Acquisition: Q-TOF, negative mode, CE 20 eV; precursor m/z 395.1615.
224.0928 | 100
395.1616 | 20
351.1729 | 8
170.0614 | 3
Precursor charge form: [M-H]-. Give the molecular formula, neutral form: C22H24N2O5. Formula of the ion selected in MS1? C22H23N2O5-. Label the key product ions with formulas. 351.1729 C21H23N2O3-; 224.0928 C11H14NO4-. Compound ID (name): 2-{N-[(3,5-dimethoxyphenyl)methyl]-2-(4-methyl-1H-indol-3-yl)acetamido}acetic acid. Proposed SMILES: [nH]1cc(CC(=O)N(CC(=O)O)Cc2cc(OC)cc(OC)c2)c2c(C)cccc12.
